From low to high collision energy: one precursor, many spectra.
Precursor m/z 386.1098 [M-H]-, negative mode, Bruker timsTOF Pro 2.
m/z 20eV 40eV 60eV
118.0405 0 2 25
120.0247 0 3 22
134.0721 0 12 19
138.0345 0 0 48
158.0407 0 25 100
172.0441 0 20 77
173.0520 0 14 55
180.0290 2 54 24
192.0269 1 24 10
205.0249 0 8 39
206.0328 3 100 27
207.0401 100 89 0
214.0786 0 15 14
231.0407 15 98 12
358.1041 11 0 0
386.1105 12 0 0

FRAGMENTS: 207.0401 C10H8FN2S-; 205.0249 C10H6FN2S-; 180.0290 C9H7FNS-; 134.0721 C7H8N3-; 118.0405 C6H4N3-
FORMULA: C18H18FN5O2S
SMILES: Cc1sc(NC(=O)c2cn(CC3(C)COC3)nn2)nc1-c1ccc(F)cc1
